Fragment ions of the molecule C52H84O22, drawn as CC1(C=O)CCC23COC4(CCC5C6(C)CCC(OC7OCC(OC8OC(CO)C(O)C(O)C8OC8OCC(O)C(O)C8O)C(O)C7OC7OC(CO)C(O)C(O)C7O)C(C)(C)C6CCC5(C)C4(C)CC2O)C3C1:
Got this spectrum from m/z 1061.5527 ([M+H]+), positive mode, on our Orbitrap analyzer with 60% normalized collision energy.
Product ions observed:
# big peaks [above 30% of base peak]
107.085, 97.028 [C5H5O2+], 85.028 [C4H5O2+], 73.028 [C3H5O2+], 69.033 [C4H5O+]
